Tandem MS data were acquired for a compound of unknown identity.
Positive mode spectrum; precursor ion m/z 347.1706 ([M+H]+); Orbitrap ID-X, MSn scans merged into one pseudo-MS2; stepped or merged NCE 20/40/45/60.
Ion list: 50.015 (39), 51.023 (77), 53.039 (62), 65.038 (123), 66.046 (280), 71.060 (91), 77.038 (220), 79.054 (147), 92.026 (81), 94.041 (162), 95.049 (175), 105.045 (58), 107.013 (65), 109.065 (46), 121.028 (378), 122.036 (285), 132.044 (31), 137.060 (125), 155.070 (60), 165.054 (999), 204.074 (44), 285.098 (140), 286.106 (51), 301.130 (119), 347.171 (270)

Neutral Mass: 346.1641
Precursor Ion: C17H23N4O4+
Fragments: 285.098 C14H13N4O3+; 165.054 C9H9O3+; 122.036 C7H6O2+; 121.028 C7H5O2+; 95.049 C6H7O+; 94.041 C6H6O+; 79.054 C6H7+; 77.038 C6H5+
Diagnostic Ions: 77.038 = phenyl
Formula: C17H22N4O4
Rdbe: 9
Groups: amide; methoxy; benzene ring; pyrimidine
Smiles: O=C(Nc1cnc(OCC)nc1N(C)C)c1ccc(OC)c(OC)c1
